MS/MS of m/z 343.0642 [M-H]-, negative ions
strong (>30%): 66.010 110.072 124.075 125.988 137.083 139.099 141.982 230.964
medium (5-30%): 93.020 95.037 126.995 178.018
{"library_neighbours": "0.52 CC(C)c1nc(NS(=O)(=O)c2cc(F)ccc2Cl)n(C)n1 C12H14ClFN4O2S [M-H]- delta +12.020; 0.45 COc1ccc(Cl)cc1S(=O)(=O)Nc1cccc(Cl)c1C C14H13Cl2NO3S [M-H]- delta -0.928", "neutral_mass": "344.0710", "candidate_formulas": "C13H17ClN4O3S (+1.4 ppm), C10H14F6O6 (+5.9 ppm), C15H15ClF2N2O3 (-7.1 ppm), C15H5FN10 (+9.3 ppm); 117 CHNOPSFCl formulas within 10 ppm", "formula": "C13H17ClN4O3S", "precursor_ion": "C13H16ClN4O3S-", "fragments": "139.099 C6H11N4-; 137.083 C6H9N4-; 126.995 C6H4ClO-; 110.072 C5H8N3-; 93.020 C3HN4-", "smiles": "COc1cc(Cl)ccc1S(=O)(=O)Nc1nc(C(C)C)nn1C", "instrument": "Bruker timsTOF Pro 2", "collision_energy": "60 eV", "ccs": "175.6"}
